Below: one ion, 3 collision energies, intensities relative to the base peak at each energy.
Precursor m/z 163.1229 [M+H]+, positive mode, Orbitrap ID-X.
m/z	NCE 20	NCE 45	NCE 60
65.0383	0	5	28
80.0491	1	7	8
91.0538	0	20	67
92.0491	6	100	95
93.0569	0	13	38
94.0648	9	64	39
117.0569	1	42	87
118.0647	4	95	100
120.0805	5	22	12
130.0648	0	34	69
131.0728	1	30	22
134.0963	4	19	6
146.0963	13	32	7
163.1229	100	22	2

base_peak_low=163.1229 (C10H15N2+); base_peak_high=118.0647 (C8H8N+)
Formula	C10H14N2
Class	Alkaloids and derivatives
Smiles	C1CCC(c2cccnc2)NC1
Reported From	Nicotiana glauca, Anabasis aphylla, Nicotiana tabacum, Duboisia myoporoides and 62 more
